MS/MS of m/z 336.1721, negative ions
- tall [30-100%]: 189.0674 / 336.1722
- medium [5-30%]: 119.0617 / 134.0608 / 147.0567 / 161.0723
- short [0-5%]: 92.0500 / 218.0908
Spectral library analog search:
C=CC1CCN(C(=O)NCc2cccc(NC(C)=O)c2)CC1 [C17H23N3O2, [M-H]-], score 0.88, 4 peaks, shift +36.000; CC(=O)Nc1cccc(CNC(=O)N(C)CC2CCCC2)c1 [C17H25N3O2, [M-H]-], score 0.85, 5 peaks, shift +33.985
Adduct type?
[M-H]-
Which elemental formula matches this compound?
C20H23N3O2
For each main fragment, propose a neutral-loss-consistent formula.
189.0674 C10H9N2O2-, 147.0567 C8H7N2O-, 119.0617 C7H7N2-
Tentative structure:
c1ccccc1C1C(C)CN1C(=O)NCc1cccc(NC(C)=O)c1
Which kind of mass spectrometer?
Bruker timsTOF Pro 2
Energy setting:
stepped 20/40/60 eV
Collision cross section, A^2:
181.9
